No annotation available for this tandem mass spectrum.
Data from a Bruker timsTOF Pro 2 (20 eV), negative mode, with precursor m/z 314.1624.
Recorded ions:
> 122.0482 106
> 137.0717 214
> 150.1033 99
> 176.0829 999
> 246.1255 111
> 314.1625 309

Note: [M-H]- assumed; M = 314.1624 + 1.0073 = 315.1697 Da.
formula_candidates=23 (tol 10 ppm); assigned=C16H21N5O2; error=+0.5 ppm; rdbe=9
Explained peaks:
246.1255 C13H16N3O2-, loss of C3H4N2
176.0829 C9H10N3O-, loss of C7H10N2O
150.1033 C8H12N3-, loss of C8H8N2O2
137.0717 C7H9N2O-, loss of C9H11N3O
Substructures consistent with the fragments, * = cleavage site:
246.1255 *C1CCCCN1C(=O)Nc1cc(C)cnc1OC
176.0829 *C(=O)N1CCCCC1c1cn[nH]c1
150.1033 *N1CCCCC1c1cn[nH]c1
137.0717 *Nc1cc(C)cnc1OC
Structure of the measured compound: N-(2-methoxy-5-methylpyridin-3-yl)-2-(1H-pyrazol-4-yl)piperidine-1-carboxamide, C16H21N5O2, COc1ncc(C)cc1NC(=O)N1CCCCC1c1cn[nH]c1.
